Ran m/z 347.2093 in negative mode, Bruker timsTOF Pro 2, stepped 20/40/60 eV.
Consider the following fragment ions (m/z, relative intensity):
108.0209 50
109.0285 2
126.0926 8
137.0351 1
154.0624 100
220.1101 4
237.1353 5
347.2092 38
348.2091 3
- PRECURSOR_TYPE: [M-H]-
- Formula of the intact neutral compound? C18H28N4O3
- Structural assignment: CCOC(=O)c1c[nH]n(C2CCN(C(=O)CC3CCCC3)CC2)c1=N
